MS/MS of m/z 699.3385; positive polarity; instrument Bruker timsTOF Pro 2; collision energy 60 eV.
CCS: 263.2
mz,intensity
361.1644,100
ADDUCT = [2M+Na]+
FORMULA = C19H22N4O2
